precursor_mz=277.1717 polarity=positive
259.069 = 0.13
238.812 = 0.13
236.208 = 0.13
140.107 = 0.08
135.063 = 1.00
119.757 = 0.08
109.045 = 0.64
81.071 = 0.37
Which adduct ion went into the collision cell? [M+H-H2O]+
Which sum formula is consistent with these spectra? C16H23FN2O2
Structure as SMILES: O=C(NCCCc1cccc(F)c1)NCCC1(O)CCC1
MS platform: Bruker timsTOF Pro 2
CE: 40 eV
Collision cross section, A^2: 162.7
